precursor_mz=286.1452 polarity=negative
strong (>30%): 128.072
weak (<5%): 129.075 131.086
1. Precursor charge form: [M-H]-
2. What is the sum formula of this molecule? C17H21NO3
3. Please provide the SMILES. CC1(C(=O)O)CCN(C(=O)Cc2ccc3c(c2)CCC3)C1
4. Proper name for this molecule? 1-[2-(2,3-dihydro-1H-inden-5-yl)acetyl]-3-methylpyrrolidine-3-carboxylic acid
5. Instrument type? Bruker timsTOF Pro 2
6. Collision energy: 40 eV
7. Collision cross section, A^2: 185.6
